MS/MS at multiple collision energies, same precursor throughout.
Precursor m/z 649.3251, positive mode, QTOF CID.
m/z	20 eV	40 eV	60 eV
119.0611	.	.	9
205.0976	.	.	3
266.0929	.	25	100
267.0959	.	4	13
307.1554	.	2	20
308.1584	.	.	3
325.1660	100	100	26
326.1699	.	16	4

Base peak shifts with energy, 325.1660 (C18H21N4O2+) first, then 266.0929 (C15H12N3O2+) at the top of the ramp.
Which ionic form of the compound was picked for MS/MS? [2M+H]+
Assigned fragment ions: 325.1660 C18H21N4O2+; 307.1554 C18H19N4O+; 266.0929 C15H12N3O2+
Neutral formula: C18H20N4O2
Deduced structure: C1CC1c1nccc(C(=O)Nc2cccc(C(=O)N(C)CC)c2)n1
Which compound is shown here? 2-cyclopropyl-N-{3-[ethyl(methyl)carbamoyl]phenyl}pyrimidine-4-carboxamide
